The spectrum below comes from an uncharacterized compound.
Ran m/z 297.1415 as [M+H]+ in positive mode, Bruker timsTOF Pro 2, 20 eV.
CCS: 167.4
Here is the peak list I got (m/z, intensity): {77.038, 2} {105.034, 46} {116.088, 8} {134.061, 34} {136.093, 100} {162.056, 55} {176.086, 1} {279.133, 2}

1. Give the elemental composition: C15H18F2N2O2
2. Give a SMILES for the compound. CC1CN(C(=O)CNC(=O)c2ccccc2)CCC1(F)F
3. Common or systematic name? N-[2-(4,4-difluoro-3-methylpiperidin-1-yl)-2-oxoethyl]benzamide
